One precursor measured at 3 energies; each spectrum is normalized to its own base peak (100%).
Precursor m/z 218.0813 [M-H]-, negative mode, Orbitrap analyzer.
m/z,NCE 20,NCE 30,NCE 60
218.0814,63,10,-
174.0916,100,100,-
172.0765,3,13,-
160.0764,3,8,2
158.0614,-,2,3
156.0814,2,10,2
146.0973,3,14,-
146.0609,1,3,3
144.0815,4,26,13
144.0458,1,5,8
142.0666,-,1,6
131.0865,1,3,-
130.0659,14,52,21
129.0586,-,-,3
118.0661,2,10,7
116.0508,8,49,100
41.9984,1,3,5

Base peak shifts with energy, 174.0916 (C11H12NO-) first, then 116.0508 (C8H6N-) at the top of the ramp.
Question: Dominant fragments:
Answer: 174.0916 C11H12NO-, 172.0765 C11H10NO-, 156.0814 C11H10N-, 146.0973 C10H12N-, 144.0815 C10H10N-, 130.0659 C9H8N-, 116.0508 C8H6N-
Question: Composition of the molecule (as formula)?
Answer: C12H13NO3
Question: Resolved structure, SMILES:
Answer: O=C(O)CN1C(=O)CCCc2ccccc21
